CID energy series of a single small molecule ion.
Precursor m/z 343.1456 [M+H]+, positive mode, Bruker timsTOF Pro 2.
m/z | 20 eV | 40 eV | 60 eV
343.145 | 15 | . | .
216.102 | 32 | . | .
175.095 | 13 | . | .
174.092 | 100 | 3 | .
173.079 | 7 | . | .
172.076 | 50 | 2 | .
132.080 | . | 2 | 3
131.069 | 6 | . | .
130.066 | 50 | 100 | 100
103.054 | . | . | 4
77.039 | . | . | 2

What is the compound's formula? C19H19FN2O3
Enter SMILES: CC(=O)N1CC(CCC(=O)Nc2cc(F)ccc2O)c2ccccc21
